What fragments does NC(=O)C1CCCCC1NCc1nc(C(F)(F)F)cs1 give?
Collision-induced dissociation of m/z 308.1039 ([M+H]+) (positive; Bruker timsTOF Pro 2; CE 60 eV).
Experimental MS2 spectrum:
77.039 129
79.055 406 C6H7+
81.070 826 C6H9+
91.055 39 C7H7+
94.066 64
95.049 45 C6H7O+
96.006 126
96.081 46 C6H10N+
106.976 65
109.065 58 C7H9O+
110.097 145 C7H12N+
122.022 361
125.975 56
133.988 248 C4H2F2NS+
153.994 83 C4H3F3NS+
165.994 999 C5H3F3NS+
